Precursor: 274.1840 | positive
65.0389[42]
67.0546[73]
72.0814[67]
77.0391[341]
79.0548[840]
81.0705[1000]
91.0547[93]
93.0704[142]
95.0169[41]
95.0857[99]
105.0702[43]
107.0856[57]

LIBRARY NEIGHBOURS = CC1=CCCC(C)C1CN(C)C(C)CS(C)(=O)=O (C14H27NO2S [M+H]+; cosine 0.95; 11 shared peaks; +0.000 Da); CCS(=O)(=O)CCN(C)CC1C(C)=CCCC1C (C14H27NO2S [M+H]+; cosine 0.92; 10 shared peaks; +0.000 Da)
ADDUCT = [M+H]+
NEUTRAL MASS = 273.1763
CANDIDATE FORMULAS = C12H21F2N5 (+0.8 ppm), C14H27NO2S (+1.7 ppm), C9H22F3N5O (-3.4 ppm), C14H24FNO3 (+9.9 ppm)
FORMULA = C14H27NO2S
NAME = [(2,6-dimethylcyclohex-2-en-1-yl)methyl](ethyl)(2-methanesulfonylethyl)amine
SMILES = CCN(CCS(C)(=O)=O)CC1C(C)=CCCC1C
INSTRUMENT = Bruker timsTOF Pro 2
COLLISION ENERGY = 60 eV
CCS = 164.5
